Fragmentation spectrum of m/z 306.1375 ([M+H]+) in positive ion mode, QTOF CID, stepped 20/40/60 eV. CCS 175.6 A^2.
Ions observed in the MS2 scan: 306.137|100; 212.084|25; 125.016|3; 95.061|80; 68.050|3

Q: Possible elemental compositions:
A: C12H21FN3O3P (-0.8 ppm), C8H22Cl2FN7 (+1.5 ppm), C16H20ClN3O (+2.4 ppm), C11H17F6N3 (-8.0 ppm); 30 CHNOPSFCl formulas within 10 ppm
Q: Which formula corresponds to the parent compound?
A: C16H20ClN3O
Q: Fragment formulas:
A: 212.084 C11H15ClNO+; 95.061 C5H7N2+
Q: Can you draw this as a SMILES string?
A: C1(CO)CN(Cc2n[nH]cc2C)CC1c1ccc(Cl)cc1
